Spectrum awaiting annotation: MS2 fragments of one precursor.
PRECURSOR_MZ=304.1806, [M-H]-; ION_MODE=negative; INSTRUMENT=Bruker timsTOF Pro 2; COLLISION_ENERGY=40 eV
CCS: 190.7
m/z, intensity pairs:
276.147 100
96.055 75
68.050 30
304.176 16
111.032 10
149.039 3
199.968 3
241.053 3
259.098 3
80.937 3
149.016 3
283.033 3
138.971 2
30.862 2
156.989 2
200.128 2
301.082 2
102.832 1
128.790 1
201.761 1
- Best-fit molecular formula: C15H23N5O2
- Putative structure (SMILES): CCn1nncc1C(=O)NC1CC(=O)N(C2CCCCC2)C1
